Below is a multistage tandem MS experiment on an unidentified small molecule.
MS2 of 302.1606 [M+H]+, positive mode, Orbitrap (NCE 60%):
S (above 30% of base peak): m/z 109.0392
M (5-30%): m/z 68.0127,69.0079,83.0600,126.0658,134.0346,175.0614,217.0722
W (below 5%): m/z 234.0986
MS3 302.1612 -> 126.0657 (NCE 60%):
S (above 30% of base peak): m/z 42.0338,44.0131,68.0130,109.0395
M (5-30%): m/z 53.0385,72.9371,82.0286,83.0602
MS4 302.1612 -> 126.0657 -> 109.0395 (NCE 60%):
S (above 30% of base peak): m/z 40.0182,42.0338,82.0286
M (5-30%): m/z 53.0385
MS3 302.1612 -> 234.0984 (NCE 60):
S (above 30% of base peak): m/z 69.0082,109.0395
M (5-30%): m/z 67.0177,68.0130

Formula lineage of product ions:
C15H20N5O2+ -(C10H12N2O)-> C5H8N3O+ -(H3N)-> C5H5N2O+
C15H20N5O2+ -(C5H8)-> C10H12N5O2+
1. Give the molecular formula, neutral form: C15H19N5O2
2. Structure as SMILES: Cc1cc(=O)nc(-n2ncc(C(=O)NC3CCCC3)c2C)[nH]1
